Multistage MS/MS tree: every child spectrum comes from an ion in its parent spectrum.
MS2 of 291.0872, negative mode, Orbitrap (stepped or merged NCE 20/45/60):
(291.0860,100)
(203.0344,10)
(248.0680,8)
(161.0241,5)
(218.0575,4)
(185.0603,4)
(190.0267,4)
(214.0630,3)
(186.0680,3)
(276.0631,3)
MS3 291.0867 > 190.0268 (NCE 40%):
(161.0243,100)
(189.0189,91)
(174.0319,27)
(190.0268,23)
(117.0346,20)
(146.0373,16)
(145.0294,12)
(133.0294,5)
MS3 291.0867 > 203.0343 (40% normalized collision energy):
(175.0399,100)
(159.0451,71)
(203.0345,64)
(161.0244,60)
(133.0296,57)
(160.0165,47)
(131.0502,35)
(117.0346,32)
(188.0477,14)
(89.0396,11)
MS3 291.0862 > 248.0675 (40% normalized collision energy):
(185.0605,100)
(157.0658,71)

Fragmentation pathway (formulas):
C15H15O6- -(C5H9O2)-> C10H6O4-
C15H15O6- -(C4H8O2)-> C11H7O4-
C15H15O6- -(C2H3O)-> C13H12O5-
Adduct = [M-H]-
Formula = C15H16O6
Smiles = COc1cc(O)c2c(c1)C1=CC(O)C(O)CC1(C)OC2=O
Name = Altenuene
